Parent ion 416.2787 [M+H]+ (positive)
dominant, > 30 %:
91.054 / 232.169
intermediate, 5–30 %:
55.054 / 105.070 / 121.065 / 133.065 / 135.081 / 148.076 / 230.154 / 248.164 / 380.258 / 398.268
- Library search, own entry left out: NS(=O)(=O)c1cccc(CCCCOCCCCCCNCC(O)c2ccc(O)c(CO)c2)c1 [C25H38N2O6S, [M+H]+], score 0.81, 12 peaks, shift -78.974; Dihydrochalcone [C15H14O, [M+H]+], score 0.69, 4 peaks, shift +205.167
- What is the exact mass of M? 415.2723
- Which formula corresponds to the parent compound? C25H37NO4
- Identify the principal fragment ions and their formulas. 398.268 C25H36NO3+; 380.258 C25H34NO2+; 248.164 C15H22NO2+; 232.169 C15H22NO+; 133.065 C9H9O+; 105.070 C8H9+; 91.054 C7H7+; 55.054 C4H7+
- Assign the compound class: Benzenoids > Benzene and substituted derivatives > Benzyl alcohols
- Record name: salmeterol
- Structure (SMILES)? c1ccccc1CCCCOCCCCCCNCC(O)c1ccc(O)c(CO)c1
- Which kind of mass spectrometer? Orbitrap ID-X
- CE: stepped or merged NCE 20/30/60
